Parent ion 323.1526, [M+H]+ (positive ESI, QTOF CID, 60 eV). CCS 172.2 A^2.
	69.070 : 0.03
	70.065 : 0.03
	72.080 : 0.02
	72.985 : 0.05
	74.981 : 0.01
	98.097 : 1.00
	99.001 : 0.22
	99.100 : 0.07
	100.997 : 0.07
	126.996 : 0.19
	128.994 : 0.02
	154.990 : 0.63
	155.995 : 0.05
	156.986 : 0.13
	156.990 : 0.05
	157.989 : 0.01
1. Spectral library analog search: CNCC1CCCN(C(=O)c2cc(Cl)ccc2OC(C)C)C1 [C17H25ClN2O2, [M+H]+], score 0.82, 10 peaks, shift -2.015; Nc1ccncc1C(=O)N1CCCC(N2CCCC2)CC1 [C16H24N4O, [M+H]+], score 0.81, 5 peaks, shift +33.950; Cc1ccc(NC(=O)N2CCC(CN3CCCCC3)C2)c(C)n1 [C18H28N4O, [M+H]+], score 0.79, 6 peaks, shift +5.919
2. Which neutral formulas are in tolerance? C17H23ClN2O2 (+1.6 ppm), C15H19F5N2 (-4.7 ppm), C18H26OS2 (+8.7 ppm), C13H19ClN8 (+9.9 ppm); 39 CHNOPSFCl formulas within 10 ppm
3. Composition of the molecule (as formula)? C17H23ClN2O2
4. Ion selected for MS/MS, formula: C17H24ClN2O2+
5. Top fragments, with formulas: 154.990 C7H4ClO2+; 99.001 C5H4Cl+; 98.097 C6H12N+
6. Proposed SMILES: O=C(c1ccc(Cl)cc1O)N1CCCC(N2CCCC2)CC1
